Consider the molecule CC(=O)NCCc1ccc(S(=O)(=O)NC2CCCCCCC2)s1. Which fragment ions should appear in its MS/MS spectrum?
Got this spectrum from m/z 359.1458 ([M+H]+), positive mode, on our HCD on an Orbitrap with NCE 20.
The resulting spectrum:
Short, below 5% | 60.0444,127.0213,184.0428
Medium, 5-30% | 69.0698,111.1168,171.9887,172.9728,207.0260,213.9994,232.0101
Tall, above 30% of base peak | 126.0372,168.0479,170.0636,249.0366,250.0207
